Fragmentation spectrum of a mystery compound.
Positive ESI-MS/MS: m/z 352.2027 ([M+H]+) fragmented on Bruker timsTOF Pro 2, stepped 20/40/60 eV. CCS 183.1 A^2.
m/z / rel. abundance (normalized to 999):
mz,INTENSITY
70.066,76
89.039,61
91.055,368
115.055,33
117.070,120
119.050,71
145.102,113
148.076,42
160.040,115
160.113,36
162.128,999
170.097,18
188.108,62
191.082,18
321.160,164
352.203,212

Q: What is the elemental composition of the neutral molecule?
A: C21H25N3O2
Q: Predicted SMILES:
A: c1cc(CNC(=O)N2CCCC2Cc2ccccc2)cc(C(=O)NC)c1
